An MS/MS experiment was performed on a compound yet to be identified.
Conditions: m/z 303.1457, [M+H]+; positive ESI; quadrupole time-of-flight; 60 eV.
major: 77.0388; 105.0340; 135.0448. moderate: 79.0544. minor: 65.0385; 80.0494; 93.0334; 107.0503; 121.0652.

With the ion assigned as [M+H]+, the free molecule has mass 303.1457 - 1.0073 = 302.1384.
Exam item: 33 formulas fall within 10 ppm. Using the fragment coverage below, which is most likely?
C15H18N4O3 +1.8 ppm, 100%
C12H19FN4O4 -2.0 ppm, 100%
C13H23N2O4P -3.7 ppm, 100%
Equal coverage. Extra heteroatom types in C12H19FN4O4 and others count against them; C15H18N4O3 stands (+1.8 ppm, RDBE 9).
Given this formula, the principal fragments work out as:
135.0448 C8H7O2+, loss of C7H12N4O
121.0652 C8H9O+, loss of C7H10N4O2
105.0340 C7H5O+, loss of C8H14N4O2
79.0544 C6H7+, loss of C9H12N4O3
77.0388 C6H5+, loss of C9H14N4O3; phenyl
Which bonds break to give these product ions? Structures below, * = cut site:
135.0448 *Cc1cccc2c1OCO2
Compound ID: 4-[(3S,4S)-1-[(1,3-dioxaindan-4-yl)methyl]-4-methoxypyrrolidin-3-yl]-1H-1,2,3-triazole; molecular formula C15H18N4O3; SMILES COC1CN(Cc2cccc3c2OCO3)CC1c1c[nH]nn1
